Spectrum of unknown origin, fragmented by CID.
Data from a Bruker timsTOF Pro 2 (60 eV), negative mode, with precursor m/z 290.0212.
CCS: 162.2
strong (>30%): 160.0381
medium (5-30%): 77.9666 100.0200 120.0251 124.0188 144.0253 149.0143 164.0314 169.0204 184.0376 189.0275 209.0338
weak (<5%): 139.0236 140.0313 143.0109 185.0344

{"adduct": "[M-H]-", "neutral_mass": "291.0289", "precursor_ion": "C10H7F3N3O2S-", "formula": "C10H8F3N3O2S", "name": "1-[3-(trifluoromethyl)phenyl]-1H-pyrazole-4-sulfonamide", "smiles": "C(F)(F)(F)c1cccc(-n2cc(S(N)(=O)=O)cn2)c1"}
